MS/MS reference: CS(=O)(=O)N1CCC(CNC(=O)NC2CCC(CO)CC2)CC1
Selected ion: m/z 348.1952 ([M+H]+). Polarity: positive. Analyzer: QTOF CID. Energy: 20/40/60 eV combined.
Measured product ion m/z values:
- 69.0697 <3> C5H9+
- 95.0854 <5> C7H11+
- 96.0807 <6> C6H10N+
- 97.0885 <7> C6H11N+
- 98.0965 <20> C6H12N+
- 108.0116 <4> C2H6NO2S+
- 122.0270 <3> C3H8NO2S+
- 130.1232 <3> C7H16NO+
- 176.0744 <100> C7H14NO2S+
- 178.0711 <6>
- 193.1012 <52>
- 195.0969 <3>
- 219.0795 <3> C8H15N2O3S+
- 348.1963 <10> C15H30N3O4S+
CCS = 185.6
